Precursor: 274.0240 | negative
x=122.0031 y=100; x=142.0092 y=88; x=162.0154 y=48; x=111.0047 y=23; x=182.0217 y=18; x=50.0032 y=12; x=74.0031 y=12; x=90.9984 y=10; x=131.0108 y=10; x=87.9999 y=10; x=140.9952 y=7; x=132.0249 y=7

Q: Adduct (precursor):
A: [M-H]-
Q: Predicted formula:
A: C10H5F4N3O2
Q: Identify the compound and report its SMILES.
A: O=C(O)c1nnn(-c2ccccc2F)c1C(F)(F)F
Q: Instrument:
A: Orbitrap ID-X
Q: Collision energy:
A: 60% (normalized)
